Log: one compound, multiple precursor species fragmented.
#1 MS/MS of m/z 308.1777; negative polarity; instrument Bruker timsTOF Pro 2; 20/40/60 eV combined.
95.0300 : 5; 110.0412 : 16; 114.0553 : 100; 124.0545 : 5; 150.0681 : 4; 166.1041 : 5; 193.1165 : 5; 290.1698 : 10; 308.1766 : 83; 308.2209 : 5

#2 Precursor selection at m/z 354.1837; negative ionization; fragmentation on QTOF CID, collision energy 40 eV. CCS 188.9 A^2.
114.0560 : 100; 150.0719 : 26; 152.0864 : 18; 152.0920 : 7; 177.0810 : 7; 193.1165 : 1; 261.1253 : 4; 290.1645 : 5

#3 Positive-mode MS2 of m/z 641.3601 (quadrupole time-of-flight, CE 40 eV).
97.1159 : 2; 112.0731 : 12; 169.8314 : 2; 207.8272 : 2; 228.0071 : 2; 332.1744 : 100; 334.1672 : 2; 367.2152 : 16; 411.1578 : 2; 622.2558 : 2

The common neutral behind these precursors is 309.1850 from 308.1777 as [M-H]-; 309.1855 from 354.1837 as [M+HCOO]-; 309.1854 from 641.3601 as [2M+Na]+.
{"formula": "C16H24FN3O2", "fragments": "from the [M+HCOO]- precursor, 152.0864 C9H11FN-, 150.0719 C9H9FN-, 114.0560 C5H8NO2-", "smiles": "CCC(CO)NC(=O)NC1CCCN(c2cccc(F)c2)C1"}
